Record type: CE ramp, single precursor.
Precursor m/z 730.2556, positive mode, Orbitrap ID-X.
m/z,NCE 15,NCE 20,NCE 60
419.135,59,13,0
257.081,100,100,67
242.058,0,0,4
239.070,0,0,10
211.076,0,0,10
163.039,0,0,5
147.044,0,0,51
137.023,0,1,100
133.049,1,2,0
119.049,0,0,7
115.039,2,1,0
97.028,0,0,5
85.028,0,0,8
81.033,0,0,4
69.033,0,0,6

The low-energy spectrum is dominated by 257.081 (C15H13O4+), the high-energy spectrum by 137.023 (C7H5O3+).
{"adduct": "[M+NH4]+", "fragments": "419.135 C21H23O9+; 257.081 C15H13O4+; 239.070 C15H11O3+; 147.044 C9H7O2+; 137.023 C7H5O3+", "formula": "C32H40O18", "class": "Phenylpropanoids and polyketides > Flavonoids > Flavonoid glycosides", "np_class": "Shikimates and Phenylpropanoids > Flavonoids", "smiles": "O=C1CC(c2ccc(OC3OC(CO)C(O)C(O)C3OC3OCC(O)(CO)C3O)cc2)Oc2cc(OC3OC(CO)C(O)C(O)C3O)ccc21", "name": "Glucoquiritin apioside", "reported_from": "Glycyrrhiza uralensis, Glycyrrhiza inflata"}
